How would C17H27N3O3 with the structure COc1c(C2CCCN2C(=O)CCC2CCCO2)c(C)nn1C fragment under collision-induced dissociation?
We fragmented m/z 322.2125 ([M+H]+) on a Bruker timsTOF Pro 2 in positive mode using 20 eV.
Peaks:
322.2126; 83 <C17H28N3O3+>
179.1177; 11 <C10H15N2O+>
165.1035; 22 <C9H13N2O+>
164.1193; 4 <C9H14N3+>
127.0757; 100 <C7H11O2+>
85.0280; 3 <C4H5O2+>
81.0696; 2 <C6H9+>
70.0650; 23 <C4H8N+>
Collision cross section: 174.2
